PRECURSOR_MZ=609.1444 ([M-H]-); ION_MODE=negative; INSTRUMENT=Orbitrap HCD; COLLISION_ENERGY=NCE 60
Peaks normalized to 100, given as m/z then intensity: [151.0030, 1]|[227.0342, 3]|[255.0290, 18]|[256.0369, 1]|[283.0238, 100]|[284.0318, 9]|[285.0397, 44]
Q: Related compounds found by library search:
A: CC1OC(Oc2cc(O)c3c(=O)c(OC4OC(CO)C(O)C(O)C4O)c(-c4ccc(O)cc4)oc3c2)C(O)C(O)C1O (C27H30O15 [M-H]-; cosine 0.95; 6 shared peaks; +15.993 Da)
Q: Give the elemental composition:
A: C27H30O16
Q: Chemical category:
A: Phenylpropanoids and polyketides > Flavonoids
Q: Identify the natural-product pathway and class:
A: Shikimates and Phenylpropanoids > Flavonoids
Q: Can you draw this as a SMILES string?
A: O=c1c(OC2OC(CO)C(O)C(O)C2O)c(-c2ccc(O)cc2)oc2cc(OC3OC(CO)C(O)C(O)C3O)cc(O)c12
Q: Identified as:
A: Kaempferol 3,7-diglucoside
Q: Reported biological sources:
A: Vicia faba, Trigonella foenum-graecum, Wisteria floribunda and 11 more
